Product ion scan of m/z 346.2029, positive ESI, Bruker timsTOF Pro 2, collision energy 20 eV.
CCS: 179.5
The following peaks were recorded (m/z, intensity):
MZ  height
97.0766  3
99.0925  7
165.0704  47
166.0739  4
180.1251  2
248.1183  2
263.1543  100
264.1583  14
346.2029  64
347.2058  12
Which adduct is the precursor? [M+H]+
Formula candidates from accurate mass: C21H23N5 (+0.8 ppm), C10H26ClF2N9 (-3.3 ppm), C17H31NO4S (-5.1 ppm); 30 CHNOPSFCl formulas within 10 ppm
Molecular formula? C21H23N5
Peak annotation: 263.1543 C18H19N2+, 165.0704 C13H9+, 99.0925 C5H11N2+, 97.0766 C5H9N2+
Which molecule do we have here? 1-(9H-fluoren-9-yl)-4-[(4-methyl-4H-1,2,4-triazol-3-yl)methyl]piperazine
Annotation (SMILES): Cn1cnnc1CN1CCN(C2c3ccccc3-c3ccccc32)CC1
